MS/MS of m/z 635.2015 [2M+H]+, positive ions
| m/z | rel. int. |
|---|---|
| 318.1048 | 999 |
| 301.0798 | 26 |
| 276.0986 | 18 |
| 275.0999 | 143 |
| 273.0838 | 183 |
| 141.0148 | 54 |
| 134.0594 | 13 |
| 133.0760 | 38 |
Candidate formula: C16H13F2N3O2. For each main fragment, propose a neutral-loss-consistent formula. 318.1048 C16H14F2N3O2+; 273.0838 C15H11F2N2O+; 141.0148 C7H3F2O+; 133.0760 C8H9N2+. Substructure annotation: amide; urea; benzene ring; aryl fluoride. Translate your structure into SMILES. c1cc(NC(=O)c2c(F)cccc2F)cc2c1N(C(N)=O)CC2. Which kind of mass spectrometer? Bruker timsTOF Pro 2. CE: stepped 20/40/60 eV. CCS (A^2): 239.9.
